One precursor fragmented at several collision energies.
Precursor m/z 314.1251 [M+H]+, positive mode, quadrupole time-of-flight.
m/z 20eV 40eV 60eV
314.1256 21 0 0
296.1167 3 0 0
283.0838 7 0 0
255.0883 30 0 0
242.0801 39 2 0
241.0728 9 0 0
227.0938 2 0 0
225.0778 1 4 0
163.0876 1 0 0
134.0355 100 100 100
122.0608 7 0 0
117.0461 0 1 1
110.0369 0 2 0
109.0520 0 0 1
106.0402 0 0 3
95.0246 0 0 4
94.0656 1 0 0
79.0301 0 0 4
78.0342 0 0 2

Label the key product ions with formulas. 255.0883 C13H11N4O2+; 134.0355 C6H4N3O+
Elemental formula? C15H15N5O3
Proposed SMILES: CNC(=O)COc1ccc(NC(=O)c2ccn(CC#N)n2)cc1
